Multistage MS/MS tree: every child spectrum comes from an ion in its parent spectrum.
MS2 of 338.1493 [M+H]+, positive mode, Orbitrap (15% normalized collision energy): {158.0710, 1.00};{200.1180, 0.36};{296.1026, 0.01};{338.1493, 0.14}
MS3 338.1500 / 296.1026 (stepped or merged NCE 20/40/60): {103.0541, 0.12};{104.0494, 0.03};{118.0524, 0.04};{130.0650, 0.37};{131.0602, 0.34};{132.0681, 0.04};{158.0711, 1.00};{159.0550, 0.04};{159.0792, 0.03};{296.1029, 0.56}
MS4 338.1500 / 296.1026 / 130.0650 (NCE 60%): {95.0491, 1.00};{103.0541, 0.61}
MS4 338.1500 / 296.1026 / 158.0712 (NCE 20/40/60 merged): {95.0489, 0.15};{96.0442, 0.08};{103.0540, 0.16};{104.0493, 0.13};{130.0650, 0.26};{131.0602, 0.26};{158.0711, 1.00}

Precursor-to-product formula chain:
C19H20N3O3+, minus C3H6 gives C16H14N3O3+, minus C7H6O3 gives C9H8N3+
formula: C19H19N3O3
name: Voxelotor
smiles: CC(C)n1nccc1-c1ncccc1COc1cccc(O)c1C=O
